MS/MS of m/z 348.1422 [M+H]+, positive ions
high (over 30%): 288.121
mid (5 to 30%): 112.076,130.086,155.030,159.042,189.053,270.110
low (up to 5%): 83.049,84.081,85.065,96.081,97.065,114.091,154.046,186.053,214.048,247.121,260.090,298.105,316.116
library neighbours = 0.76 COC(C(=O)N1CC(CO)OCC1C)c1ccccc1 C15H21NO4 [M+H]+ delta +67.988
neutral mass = 347.1344
formula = C16H20F3NO4
fragments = 288.121 C14H17F3NO2+; 270.110 C14H15F3NO+; 189.053 C9H8F3O+; 186.053 C9H7F3N+; 159.042 C8H6F3+; 155.030 C8H5F2O+; 130.086 C6H12NO2+; 112.076 C6H10NO+
smiles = COC(C(=O)N1CCC(O)(CO)CC1)c1ccccc1C(F)(F)F
instrument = Bruker timsTOF Pro 2
collision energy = 40 eV
ccs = 167.4
